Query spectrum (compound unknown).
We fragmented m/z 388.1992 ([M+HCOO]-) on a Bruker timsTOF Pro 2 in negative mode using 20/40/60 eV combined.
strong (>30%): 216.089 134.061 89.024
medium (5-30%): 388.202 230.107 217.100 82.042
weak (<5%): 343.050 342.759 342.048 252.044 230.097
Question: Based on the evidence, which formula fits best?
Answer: C18H25N5O2
Question: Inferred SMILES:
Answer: CC1CCC(O)(Cn2nnc(CN(C)C(=O)c3ccccc3)n2)CC1
Question: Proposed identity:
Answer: N-({2-[(1-hydroxy-4-methylcyclohexyl)methyl]-2H-1,2,3,4-tetrazol-5-yl}methyl)-N-methylbenzamide
